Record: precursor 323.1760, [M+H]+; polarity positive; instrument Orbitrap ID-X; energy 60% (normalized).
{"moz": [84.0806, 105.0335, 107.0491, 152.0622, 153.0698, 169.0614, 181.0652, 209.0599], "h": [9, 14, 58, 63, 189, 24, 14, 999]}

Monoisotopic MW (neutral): 322.1681
Which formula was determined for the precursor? C20H23N2O2+
Annotated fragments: 209.0599 C14H9O2+; 153.0698 C12H9+; 152.0622 C12H8+
How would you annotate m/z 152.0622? C12H8+
Precursor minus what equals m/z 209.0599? C6H14N2
Anyone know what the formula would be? C20H22N2O2
Determine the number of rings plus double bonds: 11
What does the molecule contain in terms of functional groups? amide, ketone, tertiary amine, benzene ring, piperazine
Compound: {2-[(4-ethyl-1-piperazinyl)carbonyl]phenyl}(phenyl)methanone
Connectivity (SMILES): CCN1CCN(C(=O)c2ccccc2C(=O)c2ccccc2)CC1
